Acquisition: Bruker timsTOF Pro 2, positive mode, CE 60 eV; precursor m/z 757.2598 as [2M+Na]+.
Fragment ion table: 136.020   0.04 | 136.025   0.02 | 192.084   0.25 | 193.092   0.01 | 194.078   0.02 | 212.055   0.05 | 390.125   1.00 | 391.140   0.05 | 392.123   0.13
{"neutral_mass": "367.1354", "formula": "C20H21N3O2S", "fragments": "390.125 C20H21N3NaO2S+; 192.084 C11H14NS+; 136.020 C5H7NNaS+", "smiles": "COc1ccccc1-c1nnc(CN2c3ccccc3SC(C)C2C)o1"}
